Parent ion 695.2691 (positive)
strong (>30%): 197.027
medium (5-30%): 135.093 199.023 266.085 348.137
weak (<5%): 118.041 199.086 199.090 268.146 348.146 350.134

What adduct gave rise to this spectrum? [2M+H]+. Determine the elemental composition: C17H21N3O3S. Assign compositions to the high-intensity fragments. 266.085 C13H16NO3S+, 197.027 C9H9O3S+, 135.093 C8H11N2+. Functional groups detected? amide; sulfone; benzene ring; pyrrolidine; pyrazole. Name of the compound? 4-{1-[3-(methanesulfonylmethyl)benzoyl]pyrrolidin-2-yl}-1-methyl-1H-pyrazole. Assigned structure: c1ccc(C(=O)N2CCCC2c2cnn(C)c2)cc1CS(C)(=O)=O. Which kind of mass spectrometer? Bruker timsTOF Pro 2. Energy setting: 60 eV. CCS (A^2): 248.1.
